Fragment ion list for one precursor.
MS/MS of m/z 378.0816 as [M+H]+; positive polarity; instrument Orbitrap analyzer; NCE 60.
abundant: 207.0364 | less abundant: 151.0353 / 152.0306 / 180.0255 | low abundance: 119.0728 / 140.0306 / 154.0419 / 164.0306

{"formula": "C18H14ClF2N3O2", "groups": "amide; alcohol; benzene ring; pyrazole; aryl fluoride; aryl chloride", "smiles": "Clc1cccc(C(O)CNC(=O)c2cn[nH]c2-c2c(F)cccc2F)c1"}
